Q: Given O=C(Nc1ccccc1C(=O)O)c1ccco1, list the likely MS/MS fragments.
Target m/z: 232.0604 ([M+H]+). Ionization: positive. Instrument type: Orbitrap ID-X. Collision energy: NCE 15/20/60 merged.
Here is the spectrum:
65.038[7]; 81.033[4]; 90.033[18] [C6H4N+]; 92.049[14] [C6H6N+]; 95.012[84] [C5H3O2+]; 120.044[37] [C7H6NO+]; 146.023[21] [C8H4NO2+]; 214.050[100] [C12H8NO3+]; 232.061[2] [C12H10NO4+]
